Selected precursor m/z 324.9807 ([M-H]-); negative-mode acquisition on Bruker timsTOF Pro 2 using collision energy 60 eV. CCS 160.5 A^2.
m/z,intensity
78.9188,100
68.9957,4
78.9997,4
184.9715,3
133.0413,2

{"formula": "C10H10BrF3N2O2", "precursor_ion": "C10H9BrF3N2O2-", "fragments": "78.9997 C2HF2O-; 78.9188 Br-; 68.9957 CF3-", "diagnostic_ions": "78.9188 = bromide", "smiles": "Cc1nc(NC(=O)COCC(F)(F)F)ccc1Br", "name": "N-(5-bromo-6-methylpyridin-2-yl)-2-(2,2,2-trifluoroethoxy)acetamide"}
